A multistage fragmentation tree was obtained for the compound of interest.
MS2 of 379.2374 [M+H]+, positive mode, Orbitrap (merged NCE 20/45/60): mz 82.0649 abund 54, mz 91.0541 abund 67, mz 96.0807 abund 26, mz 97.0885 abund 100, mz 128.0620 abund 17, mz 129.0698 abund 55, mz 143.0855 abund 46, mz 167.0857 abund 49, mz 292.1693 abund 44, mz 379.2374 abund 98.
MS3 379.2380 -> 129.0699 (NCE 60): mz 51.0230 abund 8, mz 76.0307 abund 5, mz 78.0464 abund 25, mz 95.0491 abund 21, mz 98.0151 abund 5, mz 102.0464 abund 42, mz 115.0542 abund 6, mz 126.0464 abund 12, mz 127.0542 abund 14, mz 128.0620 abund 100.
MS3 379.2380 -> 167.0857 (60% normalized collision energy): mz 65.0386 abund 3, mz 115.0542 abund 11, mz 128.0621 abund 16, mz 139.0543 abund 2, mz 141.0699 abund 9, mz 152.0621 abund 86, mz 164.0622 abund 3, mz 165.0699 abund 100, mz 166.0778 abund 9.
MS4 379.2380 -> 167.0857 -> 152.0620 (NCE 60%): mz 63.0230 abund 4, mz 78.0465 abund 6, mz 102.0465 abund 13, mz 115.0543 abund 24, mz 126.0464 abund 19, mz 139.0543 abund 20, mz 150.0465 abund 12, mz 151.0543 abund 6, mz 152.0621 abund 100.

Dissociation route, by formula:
C24H31N2O2+ -(C11H20N2O2)-> C13H11+ -(CH3)-> C12H8+
Write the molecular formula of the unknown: C24H30N2O2. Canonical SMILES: CCN1CC(CCN2CCOCC2)C(c2ccccc2)(c2ccccc2)C1=O. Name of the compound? doxapram.
